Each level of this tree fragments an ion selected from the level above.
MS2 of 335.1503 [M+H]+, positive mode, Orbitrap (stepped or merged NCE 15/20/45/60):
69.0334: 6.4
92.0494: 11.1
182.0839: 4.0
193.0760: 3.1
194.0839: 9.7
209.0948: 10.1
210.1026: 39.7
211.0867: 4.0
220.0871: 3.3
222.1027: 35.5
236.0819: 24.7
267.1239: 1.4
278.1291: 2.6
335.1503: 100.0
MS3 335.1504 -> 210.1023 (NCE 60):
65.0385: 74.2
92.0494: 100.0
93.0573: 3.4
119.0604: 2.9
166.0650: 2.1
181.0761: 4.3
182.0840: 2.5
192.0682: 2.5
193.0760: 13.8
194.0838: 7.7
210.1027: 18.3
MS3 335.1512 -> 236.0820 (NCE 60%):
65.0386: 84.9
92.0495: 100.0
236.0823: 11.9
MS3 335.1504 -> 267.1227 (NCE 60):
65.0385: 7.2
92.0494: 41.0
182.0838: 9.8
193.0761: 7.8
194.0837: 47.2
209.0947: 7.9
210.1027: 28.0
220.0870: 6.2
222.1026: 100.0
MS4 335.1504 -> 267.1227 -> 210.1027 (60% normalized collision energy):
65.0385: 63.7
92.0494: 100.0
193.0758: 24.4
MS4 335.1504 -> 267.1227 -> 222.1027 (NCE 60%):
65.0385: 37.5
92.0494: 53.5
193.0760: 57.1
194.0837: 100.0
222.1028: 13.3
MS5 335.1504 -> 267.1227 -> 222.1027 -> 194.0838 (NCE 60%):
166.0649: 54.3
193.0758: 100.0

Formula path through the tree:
C19H19N4O2+ -(C6H7NO2)-> C13H12N3+
C19H19N4O2+ -(C5H9NO)-> C14H10N3O+
C19H19N4O2+ -(C4H4O)-> C15H15N4O+ -(C2H3NO)-> C13H12N3+
C19H19N4O2+ -(C4H4O)-> C15H15N4O+ -(CH3NO)-> C14H12N3+ -(CH2N)-> C13H10N2+
Formula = C19H18N4O2
Smiles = C1(C(=O)NCC(=O)Nc2ccc(-n3cnc4ccccc43)cc2)CC1
